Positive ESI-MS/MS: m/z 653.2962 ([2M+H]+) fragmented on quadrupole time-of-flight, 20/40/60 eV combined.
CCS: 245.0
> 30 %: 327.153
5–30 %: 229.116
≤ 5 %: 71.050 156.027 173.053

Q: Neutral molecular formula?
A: C16H20F2N2O3
Q: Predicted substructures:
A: amide, benzene ring, aryl fluoride
Q: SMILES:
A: CC(C)CNC(=O)c1cc(F)c(NC(=O)C2CCCO2)c(F)c1
